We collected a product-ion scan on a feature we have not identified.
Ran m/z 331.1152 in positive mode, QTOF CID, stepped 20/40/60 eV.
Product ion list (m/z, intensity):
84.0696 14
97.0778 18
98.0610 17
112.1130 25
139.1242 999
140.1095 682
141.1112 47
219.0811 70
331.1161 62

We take [M+H]+, so the intact neutral weighs 331.1152 - 1.0073 = 330.1079 Da.
Taking C14H22N2O3S2 from the 69 candidates at 10 ppm (+2.2 ppm error, RDBE 5).
So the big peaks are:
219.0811 C8H15N2O3S+, loss of C6H8S
140.1095 C8H14NO+, loss of C6H9NO2S2
139.1242 C8H15N2+, loss of C6H8O3S2
So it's CCc1ccc(S(=O)(=O)NCCN2CCCCCC2=O)s1, which fits C14H22N2O3S2.
